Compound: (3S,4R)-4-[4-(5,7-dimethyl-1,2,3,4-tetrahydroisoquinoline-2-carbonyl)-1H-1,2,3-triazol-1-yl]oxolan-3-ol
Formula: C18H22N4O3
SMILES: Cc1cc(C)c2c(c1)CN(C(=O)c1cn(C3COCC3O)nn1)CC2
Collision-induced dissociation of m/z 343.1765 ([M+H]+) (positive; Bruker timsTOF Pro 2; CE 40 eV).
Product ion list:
- 69.0337[9] C4H5O+
- 133.1016[12] C10H13+
- 145.0885[15] C10H11N+
- 145.1016[7] C11H13+
- 156.0662[24]
- 158.0967[9] C11H12N+
- 160.1129[100] C11H14N+
- 170.0973[7] C12H12N+
